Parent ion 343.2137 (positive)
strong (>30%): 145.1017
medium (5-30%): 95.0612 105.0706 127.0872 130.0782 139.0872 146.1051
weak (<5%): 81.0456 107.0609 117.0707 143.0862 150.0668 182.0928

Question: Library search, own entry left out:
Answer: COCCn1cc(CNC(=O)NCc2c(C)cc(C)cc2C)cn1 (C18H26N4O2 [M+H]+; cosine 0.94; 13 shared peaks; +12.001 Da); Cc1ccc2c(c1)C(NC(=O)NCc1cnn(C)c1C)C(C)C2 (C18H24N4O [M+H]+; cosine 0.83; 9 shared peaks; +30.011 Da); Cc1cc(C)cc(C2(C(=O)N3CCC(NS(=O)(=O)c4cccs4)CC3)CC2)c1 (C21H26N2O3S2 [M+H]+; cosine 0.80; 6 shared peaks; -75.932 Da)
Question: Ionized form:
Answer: [M+H]+
Question: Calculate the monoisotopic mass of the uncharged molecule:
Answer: 342.2056
Question: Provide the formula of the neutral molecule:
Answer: C19H26N4O2
Question: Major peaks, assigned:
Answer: 145.1017 C11H13+; 139.0872 C7H11N2O+; 127.0872 C6H11N2O+
Question: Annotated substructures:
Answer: methoxy, urea, benzene ring, pyrazole
Question: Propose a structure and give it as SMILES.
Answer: c1c(C)ccc2c1C(NC(=O)NCc1cnn(CCOC)c1)C(C)C2
Question: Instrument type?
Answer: Bruker timsTOF Pro 2
Question: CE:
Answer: 40 eV
Question: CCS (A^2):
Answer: 193.8
